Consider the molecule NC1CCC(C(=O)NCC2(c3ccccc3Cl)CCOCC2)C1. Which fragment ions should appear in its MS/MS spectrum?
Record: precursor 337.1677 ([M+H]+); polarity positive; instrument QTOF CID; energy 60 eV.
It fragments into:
Peak m/z:
67.055 69.070 84.081 112.076 125.016 127.054 128.062 129.070 130.078 141.070
Abund:
257 107 146 187 1000 110 249 171 165 79
assignment:
[C5H7+] [C5H9+] [C5H10N+] [C6H10NO+] [C7H6Cl+] [C10H7+] [C10H8+] [C10H9+] [C10H10+] [C11H9+]
CCS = 182.1
